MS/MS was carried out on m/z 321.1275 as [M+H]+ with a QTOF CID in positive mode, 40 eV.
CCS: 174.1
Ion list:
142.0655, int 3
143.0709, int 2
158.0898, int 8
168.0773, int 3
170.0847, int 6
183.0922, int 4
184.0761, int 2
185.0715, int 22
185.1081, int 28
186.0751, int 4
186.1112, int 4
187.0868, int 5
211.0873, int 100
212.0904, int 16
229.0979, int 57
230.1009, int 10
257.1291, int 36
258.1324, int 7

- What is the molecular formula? C16H20N2O3S
- Give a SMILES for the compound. CCOC(=O)c1cnc2ccc(C)cc2c1NCCS(C)=O
